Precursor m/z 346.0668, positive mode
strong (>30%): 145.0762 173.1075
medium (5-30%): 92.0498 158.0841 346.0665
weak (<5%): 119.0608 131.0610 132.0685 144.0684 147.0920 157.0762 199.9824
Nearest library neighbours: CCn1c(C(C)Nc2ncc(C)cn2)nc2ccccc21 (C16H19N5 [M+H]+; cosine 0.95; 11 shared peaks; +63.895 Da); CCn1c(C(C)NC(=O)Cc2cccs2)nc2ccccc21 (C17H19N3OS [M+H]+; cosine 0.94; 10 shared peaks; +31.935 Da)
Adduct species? [M+H]+
Mass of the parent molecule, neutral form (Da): 345.0589
Which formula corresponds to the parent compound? C15H16BrN5
Top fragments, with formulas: 173.1075 C11H13N2+, 158.0841 C10H10N2+, 145.0762 C9H9N2+
Report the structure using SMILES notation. c1nc(NC(C)c2nc3ccccc3n2CC)ncc1Br
Instrument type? Bruker timsTOF Pro 2
CE: stepped 20/40/60 eV
Collision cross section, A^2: 172.5
